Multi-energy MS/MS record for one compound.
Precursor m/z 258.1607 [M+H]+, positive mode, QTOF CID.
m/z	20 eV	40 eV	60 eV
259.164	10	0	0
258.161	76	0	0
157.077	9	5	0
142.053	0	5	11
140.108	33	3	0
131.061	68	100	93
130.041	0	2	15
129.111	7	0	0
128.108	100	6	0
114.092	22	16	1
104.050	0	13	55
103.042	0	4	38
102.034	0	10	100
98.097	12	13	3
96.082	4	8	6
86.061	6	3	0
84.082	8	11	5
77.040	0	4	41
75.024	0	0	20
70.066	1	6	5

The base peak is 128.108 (C7H14NO+) when the collision energy is low and 102.034 (C7H4N+) when it is high.
- What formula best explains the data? C15H19N3O
- SMILES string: N#Cc1ccc(NCC2CN(C3CC3)CCO2)cc1
